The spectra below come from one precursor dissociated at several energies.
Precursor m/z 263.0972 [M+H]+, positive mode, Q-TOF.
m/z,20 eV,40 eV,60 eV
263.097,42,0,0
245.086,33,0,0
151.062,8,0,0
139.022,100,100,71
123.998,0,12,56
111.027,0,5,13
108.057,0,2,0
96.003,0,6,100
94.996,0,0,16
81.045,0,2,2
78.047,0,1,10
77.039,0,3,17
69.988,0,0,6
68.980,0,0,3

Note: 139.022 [C7H7OS+] is the top peak at low CE, replaced by 96.003 [C5H4S+] once the energy is high.
Deduce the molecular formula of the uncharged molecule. C12H14N4OS. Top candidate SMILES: CCc1ccc(C(=O)NCc2nccc(N)n2)s1.
